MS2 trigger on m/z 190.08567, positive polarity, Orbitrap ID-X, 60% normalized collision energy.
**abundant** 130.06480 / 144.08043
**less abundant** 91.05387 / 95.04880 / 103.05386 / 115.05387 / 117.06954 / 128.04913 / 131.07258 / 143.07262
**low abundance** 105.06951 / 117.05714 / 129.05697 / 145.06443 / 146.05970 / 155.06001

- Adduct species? [M+H]+
- From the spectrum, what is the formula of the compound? C11H11NO2
- In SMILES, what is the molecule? Cc1cc2ccccc2n1CC(=O)O
